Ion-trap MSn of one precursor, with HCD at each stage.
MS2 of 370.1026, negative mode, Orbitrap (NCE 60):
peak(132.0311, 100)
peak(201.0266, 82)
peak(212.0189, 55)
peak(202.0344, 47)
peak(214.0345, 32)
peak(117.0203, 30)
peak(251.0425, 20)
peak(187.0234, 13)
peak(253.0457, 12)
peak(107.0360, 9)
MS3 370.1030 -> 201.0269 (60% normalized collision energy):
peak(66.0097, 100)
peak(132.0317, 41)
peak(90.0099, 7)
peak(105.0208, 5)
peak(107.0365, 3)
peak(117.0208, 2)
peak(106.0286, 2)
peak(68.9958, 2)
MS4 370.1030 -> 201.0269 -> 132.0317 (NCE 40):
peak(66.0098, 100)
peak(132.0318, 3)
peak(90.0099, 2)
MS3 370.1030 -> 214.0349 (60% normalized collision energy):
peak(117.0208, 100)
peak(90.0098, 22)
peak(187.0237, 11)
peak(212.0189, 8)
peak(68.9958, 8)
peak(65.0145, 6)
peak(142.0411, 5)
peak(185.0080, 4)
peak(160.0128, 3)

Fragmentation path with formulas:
C17H11F3N7- -(C10H8N2)-> C7H3F3N5-
1. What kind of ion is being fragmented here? [M-H]-
2. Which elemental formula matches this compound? C17H12F3N7
3. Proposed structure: FC(F)(F)c1nc(N2Cc3cnn(-c4ccccc4)c3C2)c2[nH]cnc2n1
